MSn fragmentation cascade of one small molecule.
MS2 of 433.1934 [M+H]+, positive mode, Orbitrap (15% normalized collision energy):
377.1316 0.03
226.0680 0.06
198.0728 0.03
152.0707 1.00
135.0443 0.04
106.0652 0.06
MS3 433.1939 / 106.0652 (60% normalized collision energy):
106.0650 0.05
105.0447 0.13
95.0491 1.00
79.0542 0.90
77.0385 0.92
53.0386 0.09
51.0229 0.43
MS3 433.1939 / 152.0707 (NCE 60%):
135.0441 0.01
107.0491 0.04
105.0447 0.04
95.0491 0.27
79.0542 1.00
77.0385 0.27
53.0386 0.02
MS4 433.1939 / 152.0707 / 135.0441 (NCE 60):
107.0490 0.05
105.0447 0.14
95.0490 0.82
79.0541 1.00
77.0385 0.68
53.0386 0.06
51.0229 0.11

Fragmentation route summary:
C23H27F2N2O4+, minus C16H19F2NO4 gives C7H8N+
C23H27F2N2O4+, minus C15H17F2NO2 gives C8H10NO2+, minus H3N gives C8H7O2+
Question: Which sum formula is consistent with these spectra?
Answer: C23H26F2N2O4
Question: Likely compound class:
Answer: Organic acids and derivatives > Carboxylic acids and derivatives > Amino acids, peptides, and analogues
Question: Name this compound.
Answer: dapt
Question: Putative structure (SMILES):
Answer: CC(NC(=O)Cc1cc(F)cc(F)c1)C(=O)NC(C(=O)OC(C)(C)C)c1ccccc1
